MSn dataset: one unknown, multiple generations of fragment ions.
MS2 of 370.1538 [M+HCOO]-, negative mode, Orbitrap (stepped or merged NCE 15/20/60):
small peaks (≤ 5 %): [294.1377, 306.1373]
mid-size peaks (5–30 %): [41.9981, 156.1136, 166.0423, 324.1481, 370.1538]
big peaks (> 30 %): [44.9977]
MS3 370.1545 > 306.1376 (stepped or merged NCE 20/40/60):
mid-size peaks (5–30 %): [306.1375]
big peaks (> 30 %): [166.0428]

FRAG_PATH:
C17H25ClN3O4- -(CH4O3)-> C16H21ClN3O-
FORMULA: C16H24ClN3O2
SMILES: NC1CCCC1CNC(=O)NCC(CO)c1ccc(Cl)cc1
